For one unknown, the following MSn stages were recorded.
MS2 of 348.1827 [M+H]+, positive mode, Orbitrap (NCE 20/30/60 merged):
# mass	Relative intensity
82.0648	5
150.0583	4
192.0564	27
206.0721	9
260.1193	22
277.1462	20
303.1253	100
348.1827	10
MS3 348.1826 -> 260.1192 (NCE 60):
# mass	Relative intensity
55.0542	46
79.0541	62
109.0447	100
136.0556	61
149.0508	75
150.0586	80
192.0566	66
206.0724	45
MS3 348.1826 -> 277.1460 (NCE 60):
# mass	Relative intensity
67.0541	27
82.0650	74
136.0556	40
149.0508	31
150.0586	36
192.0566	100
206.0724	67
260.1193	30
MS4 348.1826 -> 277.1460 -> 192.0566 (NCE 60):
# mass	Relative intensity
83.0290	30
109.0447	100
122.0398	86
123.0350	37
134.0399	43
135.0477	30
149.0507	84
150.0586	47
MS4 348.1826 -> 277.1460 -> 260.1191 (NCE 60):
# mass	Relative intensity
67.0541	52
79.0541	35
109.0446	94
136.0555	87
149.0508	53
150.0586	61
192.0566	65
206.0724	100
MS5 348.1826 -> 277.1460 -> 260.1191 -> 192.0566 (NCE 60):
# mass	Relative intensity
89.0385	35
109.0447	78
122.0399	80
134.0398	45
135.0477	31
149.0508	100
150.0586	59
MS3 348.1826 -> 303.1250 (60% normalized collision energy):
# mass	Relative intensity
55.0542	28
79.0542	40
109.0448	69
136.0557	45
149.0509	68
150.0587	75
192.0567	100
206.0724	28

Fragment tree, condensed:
C17H23FN5O2+ -(C3H8N2O)-> C14H15FN3O+
C17H23FN5O2+ -(C3H5NO)-> C14H18FN4O+ -(C5H11N)-> C9H7FN3O+
C17H23FN5O2+ -(C3H5NO)-> C14H18FN4O+ -(H3N)-> C14H15FN3O+ -(C5H8)-> C9H7FN3O+
C17H23FN5O2+ -(C2H7N)-> C15H16FN4O2+
{"formula": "C17H22FN5O2", "smiles": "CCNC(=O)N1CCC(Cc2n[nH]c(=O)n2-c2ccccc2F)CC1"}
